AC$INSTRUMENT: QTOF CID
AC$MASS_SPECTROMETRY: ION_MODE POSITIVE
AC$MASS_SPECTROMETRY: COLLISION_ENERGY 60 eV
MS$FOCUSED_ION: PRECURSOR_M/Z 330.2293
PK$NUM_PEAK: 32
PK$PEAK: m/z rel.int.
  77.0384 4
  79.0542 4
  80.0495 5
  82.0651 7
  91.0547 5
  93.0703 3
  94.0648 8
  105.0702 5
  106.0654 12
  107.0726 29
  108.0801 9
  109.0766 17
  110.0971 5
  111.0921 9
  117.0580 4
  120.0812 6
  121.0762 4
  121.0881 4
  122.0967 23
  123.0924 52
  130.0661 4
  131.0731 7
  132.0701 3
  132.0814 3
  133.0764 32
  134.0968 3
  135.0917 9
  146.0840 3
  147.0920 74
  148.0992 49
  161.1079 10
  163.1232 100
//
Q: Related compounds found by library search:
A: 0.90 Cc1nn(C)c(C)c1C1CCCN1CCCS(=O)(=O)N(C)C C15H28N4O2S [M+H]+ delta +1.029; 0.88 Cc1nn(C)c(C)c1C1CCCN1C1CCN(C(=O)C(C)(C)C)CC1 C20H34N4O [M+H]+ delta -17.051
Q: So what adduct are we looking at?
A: [M+H]+
Q: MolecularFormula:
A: C18H27N5O
Q: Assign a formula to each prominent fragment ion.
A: 163.1232 C10H15N2+; 147.0920 C9H11N2+; 123.0924 C7H11N2+
Q: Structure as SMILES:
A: Cc1nn(C)c(C)c1C1CCCN1C(=O)CCCn1ccnc1C
